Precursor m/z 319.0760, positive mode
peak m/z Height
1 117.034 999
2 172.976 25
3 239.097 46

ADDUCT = [M+H]+
NEUTRAL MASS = 318.0674
CANDIDATE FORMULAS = C12H15FN2O5S (+0.5 ppm), C12H21ClF2OS2 (-1.0 ppm), C15H14N2O4S (+4.1 ppm), C11H20ClFO5S (-5.3 ppm), C8H9ClF2N10 (+6.0 ppm); 80 CHNOPSFCl formulas within 10 ppm
FORMULA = C15H14N2O4S
SMILES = O=C(NC1(C(=O)O)CCSC1)c1cc2ccccc2c(=O)[nH]1
INSTRUMENT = Bruker timsTOF Pro 2
COLLISION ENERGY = stepped 20/40/60 eV
CCS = 195.4
